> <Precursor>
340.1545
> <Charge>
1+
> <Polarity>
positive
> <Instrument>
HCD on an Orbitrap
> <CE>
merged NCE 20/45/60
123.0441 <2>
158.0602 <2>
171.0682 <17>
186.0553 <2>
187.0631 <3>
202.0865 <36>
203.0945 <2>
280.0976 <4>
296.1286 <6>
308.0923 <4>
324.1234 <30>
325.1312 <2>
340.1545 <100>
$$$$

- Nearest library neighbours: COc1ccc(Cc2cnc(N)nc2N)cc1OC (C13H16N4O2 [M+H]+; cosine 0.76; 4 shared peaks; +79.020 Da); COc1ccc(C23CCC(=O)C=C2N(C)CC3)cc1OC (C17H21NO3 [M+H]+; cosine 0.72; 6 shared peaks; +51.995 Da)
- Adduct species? [M+H]+
- Mass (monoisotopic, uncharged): 339.1471
- What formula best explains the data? C20H21NO4
- Deduced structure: c1(OC)cc(Cc2nccc3cc(OC)c(OC)cc23)ccc1OC
- Name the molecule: papaverine
- Occurrence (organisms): Papaver somniferum, Papaver triniifolium, Papaver armeniacum and others
